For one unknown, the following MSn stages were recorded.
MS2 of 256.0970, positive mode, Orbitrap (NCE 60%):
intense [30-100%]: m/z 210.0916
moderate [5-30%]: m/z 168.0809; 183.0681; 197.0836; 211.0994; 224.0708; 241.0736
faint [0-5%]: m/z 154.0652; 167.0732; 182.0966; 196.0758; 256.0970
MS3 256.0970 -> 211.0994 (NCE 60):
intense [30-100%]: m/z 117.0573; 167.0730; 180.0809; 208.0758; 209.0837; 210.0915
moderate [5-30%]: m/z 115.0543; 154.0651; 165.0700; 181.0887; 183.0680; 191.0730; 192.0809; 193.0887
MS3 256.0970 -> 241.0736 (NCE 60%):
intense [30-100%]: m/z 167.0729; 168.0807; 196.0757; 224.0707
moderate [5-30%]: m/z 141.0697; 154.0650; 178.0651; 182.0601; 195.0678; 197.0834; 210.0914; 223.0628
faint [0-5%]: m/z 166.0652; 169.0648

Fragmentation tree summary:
C15H14NO3+ -(CHO2)-> C14H13NO+
C15H14NO3+ -(CH3)-> C14H11NO3+
What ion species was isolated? [M+H]+. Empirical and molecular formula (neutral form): C15H13NO3. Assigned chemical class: 1-benzopyrans. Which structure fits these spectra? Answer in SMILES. CC(C(=O)O)c1ccc2c(c1)Cc1cccnc1O2. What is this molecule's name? pranoprofen.
